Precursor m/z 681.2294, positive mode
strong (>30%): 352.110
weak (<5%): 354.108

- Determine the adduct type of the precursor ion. [2M+Na]+
- What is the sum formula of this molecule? C17H19N3O2S
- Instrument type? Bruker timsTOF Pro 2
- Energy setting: 40 eV
- CCS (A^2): 271.4
